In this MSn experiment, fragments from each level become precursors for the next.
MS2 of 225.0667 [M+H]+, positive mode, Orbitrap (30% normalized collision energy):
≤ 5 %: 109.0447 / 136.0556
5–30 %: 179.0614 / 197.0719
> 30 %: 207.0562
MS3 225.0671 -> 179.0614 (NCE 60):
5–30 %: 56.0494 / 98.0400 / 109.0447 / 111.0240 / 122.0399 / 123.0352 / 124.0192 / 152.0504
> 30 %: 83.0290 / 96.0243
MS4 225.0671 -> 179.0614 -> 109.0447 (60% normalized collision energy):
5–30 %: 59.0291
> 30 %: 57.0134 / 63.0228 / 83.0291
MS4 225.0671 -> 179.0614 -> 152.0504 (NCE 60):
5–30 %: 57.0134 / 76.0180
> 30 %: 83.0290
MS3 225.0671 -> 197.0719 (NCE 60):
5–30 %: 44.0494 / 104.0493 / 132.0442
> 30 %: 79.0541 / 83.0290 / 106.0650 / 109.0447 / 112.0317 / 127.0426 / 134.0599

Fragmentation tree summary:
C10H10FN2O3+ -(CH2O2)-> C9H8FN2O+ -(CHN)-> C8H7FNO+
C10H10FN2O3+ -(CO)-> C9H10FN2O2+
Deduce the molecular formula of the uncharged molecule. C10H9FN2O3. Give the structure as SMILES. O=C(O)c1cc(N2CCNC2=O)ccc1F.
